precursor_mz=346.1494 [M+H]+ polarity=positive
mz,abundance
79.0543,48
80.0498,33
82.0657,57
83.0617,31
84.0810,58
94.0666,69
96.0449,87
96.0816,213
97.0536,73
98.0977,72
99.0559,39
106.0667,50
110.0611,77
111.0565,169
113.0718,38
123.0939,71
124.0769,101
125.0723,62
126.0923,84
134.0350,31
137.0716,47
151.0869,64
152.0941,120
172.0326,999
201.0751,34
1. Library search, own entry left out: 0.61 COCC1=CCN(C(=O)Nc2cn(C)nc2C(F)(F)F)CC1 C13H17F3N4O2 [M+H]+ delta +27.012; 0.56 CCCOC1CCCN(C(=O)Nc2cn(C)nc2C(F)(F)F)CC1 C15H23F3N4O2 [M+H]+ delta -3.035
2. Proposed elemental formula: C14H18F3N5O2
3. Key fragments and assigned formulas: 126.0923 C7H12NO+; 96.0816 C6H10N+; 96.0449 C5H6NO+
4. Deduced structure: n1(C)cc(NC(=O)N2CCCC3C(=O)N(C)CC32)c(C(F)(F)F)n1
5. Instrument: Bruker timsTOF Pro 2
6. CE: 60 eV
7. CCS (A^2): 205.6
